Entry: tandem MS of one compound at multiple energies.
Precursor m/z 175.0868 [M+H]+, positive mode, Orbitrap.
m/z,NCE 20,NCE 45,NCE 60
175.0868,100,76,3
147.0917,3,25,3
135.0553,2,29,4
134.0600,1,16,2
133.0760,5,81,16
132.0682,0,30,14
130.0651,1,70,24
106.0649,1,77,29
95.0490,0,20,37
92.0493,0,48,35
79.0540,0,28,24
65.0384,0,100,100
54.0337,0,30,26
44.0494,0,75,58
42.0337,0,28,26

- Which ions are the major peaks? 147.0917 C9H11N2+, 134.0600 C8H8NO+, 133.0760 C8H9N2+, 132.0682 C8H8N2+, 130.0651 C9H8N+, 106.0649 C7H8N+, 92.0493 C6H6N+, 79.0540 C6H7+
- What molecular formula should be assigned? C10H10N2O
- Natural-product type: Alkaloids > Anthranilic acid alkaloids
- Which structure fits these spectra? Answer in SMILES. CC1=NN(c2ccccc2)C(=O)C1
- Give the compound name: edaravone
- List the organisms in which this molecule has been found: Homo sapiens
